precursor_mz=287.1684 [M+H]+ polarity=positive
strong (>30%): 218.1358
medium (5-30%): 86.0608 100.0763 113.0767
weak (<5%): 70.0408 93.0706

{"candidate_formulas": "C15H24ClFN2 (-0.3 ppm), C13H20F2N4O (+2.1 ppm), C11H25F2N2O2P (-3.7 ppm); 12 CHNOPSFCl formulas within 10 ppm", "formula": "C13H20F2N4O", "fragments": "218.1358 C11H18F2NO+; 113.0767 C7H10F+; 86.0608 C4H8NO+", "diagnostic_ions": "100.0763 = methylene-morpholinium", "smiles": "FC1(F)CCC(CN2CCOCC2c2nc[nH]n2)CC1", "instrument": "Bruker timsTOF Pro 2", "collision_energy": "40 eV", "ccs": "165.8"}
